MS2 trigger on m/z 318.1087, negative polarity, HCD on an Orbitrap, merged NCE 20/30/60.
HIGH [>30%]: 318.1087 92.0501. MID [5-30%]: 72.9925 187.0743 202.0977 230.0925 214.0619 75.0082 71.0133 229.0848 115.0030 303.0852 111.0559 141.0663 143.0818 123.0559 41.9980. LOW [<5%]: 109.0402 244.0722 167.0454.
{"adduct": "[M-H]-", "neutral_mass": "319.1168", "formula": "C15H17N3O5", "fragments": "303.0852 C14H13N3O5-, 230.0925 C12H12N3O2-, 214.0619 C11H8N3O2-, 202.0977 C11H12N3O-, 115.0030 C4H3O4-, 75.0082 C2H3O3-, 72.9925 C2HO3-, 71.0133 C3H3O2-", "neutral_losses": "CH3 (a methyl radical) to 303.0852", "smiles": "Cc1c(NC(=O)COCC(=O)O)c(=O)n(-c2ccccc2)n1C"}
